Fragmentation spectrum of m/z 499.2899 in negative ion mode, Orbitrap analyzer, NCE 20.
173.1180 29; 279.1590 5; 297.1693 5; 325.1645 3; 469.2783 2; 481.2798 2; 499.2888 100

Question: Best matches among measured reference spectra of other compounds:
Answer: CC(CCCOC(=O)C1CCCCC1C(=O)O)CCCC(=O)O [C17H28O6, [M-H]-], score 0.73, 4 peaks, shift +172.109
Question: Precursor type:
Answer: [M-H]-
Question: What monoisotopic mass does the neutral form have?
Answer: 500.2985
Question: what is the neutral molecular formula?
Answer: C26H44O9
Question: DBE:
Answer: 5
Question: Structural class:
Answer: Lipids and lipid-like molecules > Fatty Acyls > Fatty acids and conjugates
Question: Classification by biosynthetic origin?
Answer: Polyketides > Linear polyketides
Question: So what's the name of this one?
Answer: Mupirocin
Question: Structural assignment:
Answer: CC(=CC(=O)OCCCCCCCCC(=O)O)CC1OCC(CC2OC2C(C)C(C)O)C(O)C1O
Question: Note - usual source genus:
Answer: Pseudomonas
